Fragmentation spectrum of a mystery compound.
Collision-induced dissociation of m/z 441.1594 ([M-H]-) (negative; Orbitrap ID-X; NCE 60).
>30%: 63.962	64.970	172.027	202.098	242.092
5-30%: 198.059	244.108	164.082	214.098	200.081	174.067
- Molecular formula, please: C22H26N4O4S
- Name: 2-METHYL-N-(3-PHENYLPROPYL)-5-[4-(PYRROLIDINE-1-CARBONYL)-1H-PYRAZOL-5-YL]FURAN-3-SULFONAMIDE
- What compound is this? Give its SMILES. C(CNS(=O)(=O)c1cc(-c2[nH]ncc2C(=O)N2CCCC2)oc1C)Cc1ccccc1
